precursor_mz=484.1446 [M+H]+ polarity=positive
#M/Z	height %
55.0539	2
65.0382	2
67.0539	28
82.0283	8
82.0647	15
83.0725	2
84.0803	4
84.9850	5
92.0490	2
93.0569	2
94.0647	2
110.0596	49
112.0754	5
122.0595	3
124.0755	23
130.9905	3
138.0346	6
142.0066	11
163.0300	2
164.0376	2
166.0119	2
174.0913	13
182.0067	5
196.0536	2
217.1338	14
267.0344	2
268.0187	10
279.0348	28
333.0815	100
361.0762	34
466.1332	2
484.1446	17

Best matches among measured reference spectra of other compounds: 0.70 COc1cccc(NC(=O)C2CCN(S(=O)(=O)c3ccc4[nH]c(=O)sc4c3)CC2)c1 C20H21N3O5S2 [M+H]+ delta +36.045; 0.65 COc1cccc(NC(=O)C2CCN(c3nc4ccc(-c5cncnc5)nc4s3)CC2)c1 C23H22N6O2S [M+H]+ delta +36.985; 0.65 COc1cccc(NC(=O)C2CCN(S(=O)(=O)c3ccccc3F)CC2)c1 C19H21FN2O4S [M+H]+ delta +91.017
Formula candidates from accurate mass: C14H26Cl2F3N7O4 (-0.5 ppm), C20H26ClF4N3O2S (+0.6 ppm), C23H22FN5O4S (-0.7 ppm); 173 CHNOPSFCl formulas within 5 ppm
Formula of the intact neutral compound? C23H22FN5O4S
How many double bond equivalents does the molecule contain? 15
What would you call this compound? 1-{5-[(4-FLUOROPHENYL)CARBAMOYL]-1,3,4-THIADIAZOLE-2-CARBONYL}-N-(4-METHOXYPHENYL)PIPERIDINE-4-CARBOXAMIDE
Annotated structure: COc1ccc(NC(=O)C2CCN(C(=O)c3nnc(C(=O)Nc4ccc(F)cc4)s3)CC2)cc1
MS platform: Orbitrap ID-X
CE: stepped or merged NCE 20/30/60
